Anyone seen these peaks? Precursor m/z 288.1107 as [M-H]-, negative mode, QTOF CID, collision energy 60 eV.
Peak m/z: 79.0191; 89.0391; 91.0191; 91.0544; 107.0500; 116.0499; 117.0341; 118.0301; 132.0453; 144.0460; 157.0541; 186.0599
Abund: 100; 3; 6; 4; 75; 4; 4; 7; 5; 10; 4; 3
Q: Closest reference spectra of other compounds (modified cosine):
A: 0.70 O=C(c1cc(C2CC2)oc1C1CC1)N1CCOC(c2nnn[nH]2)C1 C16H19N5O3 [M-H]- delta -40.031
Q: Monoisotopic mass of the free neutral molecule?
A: 289.1175
Q: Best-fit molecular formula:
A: C13H15N5O3
Q: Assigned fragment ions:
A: 144.0460 C9H6NO-, 132.0453 C8H6NO-, 118.0301 C7H4NO-, 116.0499 C8H6N-, 107.0500 C7H7O-, 91.0544 C7H7-, 91.0191 C6H3O-, 79.0191 C5H3O-
Q: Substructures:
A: amide, morpholine, furan
Q: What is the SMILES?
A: o1ccc(C(=O)N2CCOC(c3nnn[nH]3)C2)c1C1CC1
